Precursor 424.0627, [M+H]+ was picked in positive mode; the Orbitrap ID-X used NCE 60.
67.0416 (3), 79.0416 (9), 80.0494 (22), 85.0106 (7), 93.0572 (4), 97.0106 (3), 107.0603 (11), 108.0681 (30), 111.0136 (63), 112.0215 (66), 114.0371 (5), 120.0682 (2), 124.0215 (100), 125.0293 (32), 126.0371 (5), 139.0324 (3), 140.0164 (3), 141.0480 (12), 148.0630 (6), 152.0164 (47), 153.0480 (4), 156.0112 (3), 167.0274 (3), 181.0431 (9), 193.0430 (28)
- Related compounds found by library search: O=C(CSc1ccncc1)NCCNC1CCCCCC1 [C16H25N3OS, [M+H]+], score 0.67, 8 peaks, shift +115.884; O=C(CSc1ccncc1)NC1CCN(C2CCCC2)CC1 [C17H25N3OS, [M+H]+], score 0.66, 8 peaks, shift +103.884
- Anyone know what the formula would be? C17H17N3O6S2
- What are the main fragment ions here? 193.0430 C9H9N2OS+; 152.0164 C7H6NOS+; 141.0480 C6H9N2S+; 125.0293 C6H7NS+; 124.0215 C6H6NS+; 112.0215 C5H6NS+; 111.0136 C5H5NS+; 80.0494 C5H6N+
- Sum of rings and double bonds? 11
- Can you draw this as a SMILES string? CC(=O)OCC1=C(C(=O)O)N2C(=O)C(NC(=O)CSc3ccncc3)C2SC1
- Exam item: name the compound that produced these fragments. cephapirin
